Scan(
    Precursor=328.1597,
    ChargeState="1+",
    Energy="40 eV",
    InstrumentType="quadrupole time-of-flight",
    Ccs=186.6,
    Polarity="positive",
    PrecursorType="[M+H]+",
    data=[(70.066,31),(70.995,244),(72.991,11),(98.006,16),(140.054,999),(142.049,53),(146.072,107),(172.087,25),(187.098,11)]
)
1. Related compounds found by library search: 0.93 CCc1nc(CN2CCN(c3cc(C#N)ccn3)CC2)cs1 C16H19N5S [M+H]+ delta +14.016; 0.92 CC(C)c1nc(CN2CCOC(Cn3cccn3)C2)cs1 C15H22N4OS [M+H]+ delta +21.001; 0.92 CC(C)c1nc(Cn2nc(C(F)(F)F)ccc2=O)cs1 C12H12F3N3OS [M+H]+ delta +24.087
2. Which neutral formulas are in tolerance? C17H21N5S (+2.0 ppm), C16H25NO4S (+6.1 ppm), C19H19F2N3 (-7.0 ppm); 35 CHNOPSFCl formulas within 10 ppm
3. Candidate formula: C17H21N5S
4. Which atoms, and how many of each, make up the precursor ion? C17H22N5S+
5. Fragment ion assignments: 146.072 C8H8N3+, 140.054 C7H10NS+, 70.066 C4H8N+
6. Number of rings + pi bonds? 10
7. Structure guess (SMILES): CC(C)c1nc(CN2CCN(c3cc(C#N)ccn3)CC2)cs1
